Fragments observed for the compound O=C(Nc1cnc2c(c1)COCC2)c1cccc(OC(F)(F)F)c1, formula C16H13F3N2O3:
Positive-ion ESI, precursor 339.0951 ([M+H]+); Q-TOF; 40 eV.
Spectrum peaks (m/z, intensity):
122.061 10
152.071 6
189.017 16
196.077 2
309.085 100
339.096 43
